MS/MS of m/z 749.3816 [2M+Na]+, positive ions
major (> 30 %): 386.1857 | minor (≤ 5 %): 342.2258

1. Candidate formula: C19H26FN3O3
2. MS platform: Bruker timsTOF Pro 2
3. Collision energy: 40 eV
4. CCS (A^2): 277.3
